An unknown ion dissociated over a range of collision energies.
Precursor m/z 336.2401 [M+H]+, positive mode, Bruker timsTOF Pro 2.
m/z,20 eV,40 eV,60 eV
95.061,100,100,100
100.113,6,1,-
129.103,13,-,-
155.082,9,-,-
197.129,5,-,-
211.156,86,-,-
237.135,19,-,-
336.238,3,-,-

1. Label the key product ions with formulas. 237.135 C11H17N4O2+; 211.156 C10H19N4O+; 129.103 C6H13N2O+; 95.061 C5H7N2+
2. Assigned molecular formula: C17H29N5O2
3. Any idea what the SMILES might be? CCN(Cc1cnn(C)c1)C(=O)CCNC(=O)NC1CCCCC1
